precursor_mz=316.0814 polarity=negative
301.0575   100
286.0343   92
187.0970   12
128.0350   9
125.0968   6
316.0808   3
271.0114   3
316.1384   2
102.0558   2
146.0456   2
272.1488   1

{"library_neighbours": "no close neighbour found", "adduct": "[M-H]-", "candidate_formulas": "C11H16ClN5O4 (-1.3 ppm), C9H20NO9P (+3.5 ppm), C14H14F3NO4 (+3.7 ppm), C16H15NO6 (-4.0 ppm); 28 CHNOPSFCl formulas within 5 ppm", "formula": "C16H15NO6", "precursor_ion": "C16H14NO6-", "fragments": "301.0575 C15H11NO6-; 286.0343 C14H8NO6-", "class": "Benzoquinolines", "smiles": "COc1c(O)ccc2c(=O)c3c(O)cc(O)c(OC)c3n(C)c12", "name": "buxifoliadine-H", "reported_from": "Atalantia buxifolia", "instrument": "Orbitrap ID-X", "collision_energy": "30% (normalized)"}
